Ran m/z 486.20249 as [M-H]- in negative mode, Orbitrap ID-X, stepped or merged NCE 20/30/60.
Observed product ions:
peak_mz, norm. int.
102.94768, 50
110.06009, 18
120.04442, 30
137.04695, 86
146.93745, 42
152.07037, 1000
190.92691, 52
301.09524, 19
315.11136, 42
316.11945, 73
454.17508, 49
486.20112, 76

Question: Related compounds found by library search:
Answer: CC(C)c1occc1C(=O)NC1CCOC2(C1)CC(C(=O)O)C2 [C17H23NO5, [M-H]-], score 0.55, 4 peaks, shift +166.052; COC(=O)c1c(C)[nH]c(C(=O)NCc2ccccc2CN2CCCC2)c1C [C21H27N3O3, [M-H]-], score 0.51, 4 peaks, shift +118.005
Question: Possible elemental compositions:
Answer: C20H34Cl2F3N5O (+1.1 ppm), C21H31F6N3OS (+1.2 ppm), C28H29N3O5 (-2.0 ppm), C20H37Cl2F2N5S (-3.5 ppm); 113 CHNOPSFCl formulas within 5 ppm
Question: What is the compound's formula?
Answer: C28H29N3O5
Question: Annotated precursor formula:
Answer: C28H28N3O5-
Question: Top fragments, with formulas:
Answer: 454.17508 C27H24N3O4-, 152.07037 C8H10NO2-
Question: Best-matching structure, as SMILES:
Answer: COC(=O)c1[nH]c(C)c(C(O)=C2C(=O)C(=O)N(Cc3cccnc3)C2c2ccc(C(C)C)cc2)c1C
